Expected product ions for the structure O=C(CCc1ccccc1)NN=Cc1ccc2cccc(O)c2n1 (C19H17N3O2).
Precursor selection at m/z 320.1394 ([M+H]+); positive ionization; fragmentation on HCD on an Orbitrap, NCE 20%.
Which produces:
mz,intensity
188.0821,100
320.1398,89
105.0700,11
171.0557,6
159.0681,2
